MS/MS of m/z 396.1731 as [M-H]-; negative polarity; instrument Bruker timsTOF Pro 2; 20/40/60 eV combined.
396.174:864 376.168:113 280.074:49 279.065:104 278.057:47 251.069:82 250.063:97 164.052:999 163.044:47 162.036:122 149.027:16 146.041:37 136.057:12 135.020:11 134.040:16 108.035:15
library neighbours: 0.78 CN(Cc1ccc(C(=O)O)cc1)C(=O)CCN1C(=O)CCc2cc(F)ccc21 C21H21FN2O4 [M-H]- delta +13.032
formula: C22H24FN3O3
groups: amide; lactam; benzene ring; pyridine; aryl fluoride
smiles: O=C1CCc2cc(C(=O)Nc3ncccc3OCC3CCCCC3)c(F)cc2N1
